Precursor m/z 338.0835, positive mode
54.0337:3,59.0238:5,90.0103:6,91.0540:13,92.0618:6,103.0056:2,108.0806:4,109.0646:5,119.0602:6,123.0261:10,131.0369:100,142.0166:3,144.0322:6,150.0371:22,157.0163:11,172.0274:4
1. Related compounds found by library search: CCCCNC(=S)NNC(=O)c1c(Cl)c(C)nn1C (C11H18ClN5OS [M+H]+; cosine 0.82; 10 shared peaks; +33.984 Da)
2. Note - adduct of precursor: [M+H]+
3. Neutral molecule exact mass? 337.0764
4. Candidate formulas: C14H16ClN5OS (-0.5 ppm), C8H17F2N3O7S (+2.1 ppm), C13H20ClNO5S (+3.4 ppm); 46 CHNOPSFCl formulas within 5 ppm
5. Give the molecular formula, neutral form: C14H16ClN5OS
6. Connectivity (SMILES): Cc1ccc(NC(=S)NNC(=O)c2c(Cl)c(C)nn2C)cc1
7. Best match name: 2-[(4-chloro-1,3-dimethyl-1H-pyrazol-5-yl)carbonyl]-N-(4-methylphenyl)hydrazinecarbothioamide
8. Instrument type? Orbitrap ID-X
9. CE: 60% (normalized)
